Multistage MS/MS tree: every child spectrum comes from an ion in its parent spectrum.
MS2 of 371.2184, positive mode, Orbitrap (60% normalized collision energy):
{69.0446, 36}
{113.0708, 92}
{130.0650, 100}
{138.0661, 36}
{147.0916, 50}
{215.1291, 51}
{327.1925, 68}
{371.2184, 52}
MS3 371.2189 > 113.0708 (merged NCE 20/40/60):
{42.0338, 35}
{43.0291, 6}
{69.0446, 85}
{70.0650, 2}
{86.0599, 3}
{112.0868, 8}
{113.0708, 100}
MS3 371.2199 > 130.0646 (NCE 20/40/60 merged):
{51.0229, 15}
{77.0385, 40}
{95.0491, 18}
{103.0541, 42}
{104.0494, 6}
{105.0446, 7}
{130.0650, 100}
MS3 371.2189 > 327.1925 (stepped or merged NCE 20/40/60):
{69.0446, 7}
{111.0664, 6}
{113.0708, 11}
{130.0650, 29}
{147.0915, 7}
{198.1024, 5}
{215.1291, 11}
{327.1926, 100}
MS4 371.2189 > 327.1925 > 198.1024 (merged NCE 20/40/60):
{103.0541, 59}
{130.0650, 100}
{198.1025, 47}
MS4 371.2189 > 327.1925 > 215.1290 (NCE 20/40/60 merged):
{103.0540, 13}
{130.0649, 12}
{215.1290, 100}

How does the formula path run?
C19H27N6O2+ -(C2H4O)-> C17H23N6O+
adduct	[M+H]+
formula	C19H26N6O2
smiles	Cc1ccc(C)c(Nc2nc(N3CCOCC3)nc(N3CCOCC3)n2)c1
